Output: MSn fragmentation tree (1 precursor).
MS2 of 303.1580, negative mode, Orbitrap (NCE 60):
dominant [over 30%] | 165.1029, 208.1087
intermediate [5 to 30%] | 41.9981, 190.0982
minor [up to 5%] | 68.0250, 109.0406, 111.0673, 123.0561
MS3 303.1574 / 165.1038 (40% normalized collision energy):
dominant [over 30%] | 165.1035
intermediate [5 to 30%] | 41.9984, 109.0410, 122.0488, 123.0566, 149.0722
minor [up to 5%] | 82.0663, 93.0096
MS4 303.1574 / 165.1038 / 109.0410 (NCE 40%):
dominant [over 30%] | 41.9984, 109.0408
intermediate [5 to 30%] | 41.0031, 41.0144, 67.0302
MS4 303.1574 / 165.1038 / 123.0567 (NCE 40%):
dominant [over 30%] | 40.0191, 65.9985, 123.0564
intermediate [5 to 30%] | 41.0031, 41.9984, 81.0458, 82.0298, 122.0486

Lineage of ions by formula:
C14H19N6O2-, minus C5H6N4O gives C9H13N2O-, minus C4H8 gives C5H5N2O-
C14H19N6O2-, minus C5H6N4O gives C9H13N2O-, minus C3H6 gives C6H7N2O-
- Identify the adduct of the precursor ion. [M-H]-
- Deduce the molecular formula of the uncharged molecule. C14H20N6O2
- Assigned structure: Cc1nc(C(C)(C)C)[nH]c(=O)c1C(=O)NC(C)c1ncn[nH]1
